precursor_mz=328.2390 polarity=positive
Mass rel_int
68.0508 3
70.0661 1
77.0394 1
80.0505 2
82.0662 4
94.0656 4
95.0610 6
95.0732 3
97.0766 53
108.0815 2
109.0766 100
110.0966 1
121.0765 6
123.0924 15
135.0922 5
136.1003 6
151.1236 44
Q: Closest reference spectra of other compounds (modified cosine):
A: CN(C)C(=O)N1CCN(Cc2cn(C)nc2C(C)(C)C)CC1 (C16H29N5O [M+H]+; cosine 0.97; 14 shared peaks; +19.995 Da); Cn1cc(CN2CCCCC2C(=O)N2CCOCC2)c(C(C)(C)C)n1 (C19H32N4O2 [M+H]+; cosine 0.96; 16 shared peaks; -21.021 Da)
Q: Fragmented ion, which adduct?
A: [M+H]+
Q: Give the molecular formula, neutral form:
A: C20H29N3O
Q: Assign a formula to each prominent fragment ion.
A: 151.1236 C9H15N2+; 136.1003 C8H12N2+; 135.0922 C8H11N2+; 123.0924 C7H11N2+; 121.0765 C7H9N2+; 97.0766 C5H9N2+; 95.0610 C5H7N2+; 82.0662 C5H8N+
Q: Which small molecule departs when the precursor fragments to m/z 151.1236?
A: C11H15NO
Q: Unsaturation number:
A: 8
Q: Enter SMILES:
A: COc1cccc2c1CCN(Cc1cn(C)nc1C(C)(C)C)CC2
Q: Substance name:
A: 3-[(3-tert-butyl-1-methyl-1H-pyrazol-4-yl)methyl]-6-methoxy-2,3,4,5-tetrahydro-1H-3-benzazepine
Q: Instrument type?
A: Bruker timsTOF Pro 2
Q: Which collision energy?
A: 60 eV
Q: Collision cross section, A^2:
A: 179.4
